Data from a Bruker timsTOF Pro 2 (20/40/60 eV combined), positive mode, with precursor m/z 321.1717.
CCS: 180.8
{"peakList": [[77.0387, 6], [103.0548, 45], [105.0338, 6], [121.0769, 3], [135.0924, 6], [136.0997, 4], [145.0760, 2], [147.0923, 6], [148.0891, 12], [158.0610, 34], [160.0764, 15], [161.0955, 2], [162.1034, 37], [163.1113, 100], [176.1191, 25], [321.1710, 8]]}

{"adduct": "[M+H]+", "formula": "C19H20N4O", "fragments": "176.1191 C10H14N3+; 162.1034 C9H12N3+; 160.0764 C10H10NO+; 158.0610 C10H8NO+; 148.0891 C8H10N3+; 147.0923 C9H11N2+; 135.0924 C8H11N2+; 77.0387 C6H5+", "smiles": "CCc1ncc2c(n1)CN(Cc1ncc(-c3ccccc3)o1)CC2", "name": "2-({2-ethyl-5H,6H,7H,8H-pyrido[3,4-d]pyrimidin-7-yl}methyl)-5-phenyl-1,3-oxazole"}
